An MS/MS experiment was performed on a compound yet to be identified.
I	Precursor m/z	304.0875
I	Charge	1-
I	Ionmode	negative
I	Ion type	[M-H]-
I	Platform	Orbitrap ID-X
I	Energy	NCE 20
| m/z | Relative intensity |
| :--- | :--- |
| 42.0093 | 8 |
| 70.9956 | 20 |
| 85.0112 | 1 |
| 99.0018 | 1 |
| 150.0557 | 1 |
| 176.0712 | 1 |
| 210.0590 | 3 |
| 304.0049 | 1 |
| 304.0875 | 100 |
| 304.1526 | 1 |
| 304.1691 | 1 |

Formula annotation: C13H15N5O2S. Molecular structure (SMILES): COc1ccc(C(=O)N2CCSCC2c2nn[nH]n2)cc1. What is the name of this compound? 4-(4-methoxybenzoyl)-3-(1H-1,2,3,4-tetrazol-5-yl)thiomorpholine.
